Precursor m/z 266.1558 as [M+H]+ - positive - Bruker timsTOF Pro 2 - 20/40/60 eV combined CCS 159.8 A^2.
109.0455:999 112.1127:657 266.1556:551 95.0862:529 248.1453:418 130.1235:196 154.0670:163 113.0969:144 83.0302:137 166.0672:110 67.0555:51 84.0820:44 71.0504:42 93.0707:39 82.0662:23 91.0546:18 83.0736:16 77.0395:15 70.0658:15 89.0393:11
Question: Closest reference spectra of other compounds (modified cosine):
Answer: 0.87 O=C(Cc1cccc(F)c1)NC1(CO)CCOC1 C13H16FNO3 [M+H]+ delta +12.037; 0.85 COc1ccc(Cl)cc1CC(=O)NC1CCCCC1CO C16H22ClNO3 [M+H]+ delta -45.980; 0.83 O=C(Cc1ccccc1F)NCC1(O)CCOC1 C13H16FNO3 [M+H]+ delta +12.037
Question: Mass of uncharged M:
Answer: 265.1478
Question: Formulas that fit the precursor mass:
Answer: C12H21F2NO3 (-1.6 ppm), C15H20FNO2 (+2.7 ppm), C15H23NOS (-5.7 ppm), C10H21ClFN5 (+5.9 ppm), C8H17F2N7O (+8.5 ppm); 8 CHNOPSFCl formulas within 10 ppm
Question: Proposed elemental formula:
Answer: C15H20FNO2
Question: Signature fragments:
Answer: 109.0455 = fluorobenzyl
Question: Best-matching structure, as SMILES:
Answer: CCC1(CO)CCCN1C(=O)Cc1cccc(F)c1
Question: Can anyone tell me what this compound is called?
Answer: 1-[2-ethyl-2-(hydroxymethyl)pyrrolidin-1-yl]-2-(3-fluorophenyl)ethan-1-one
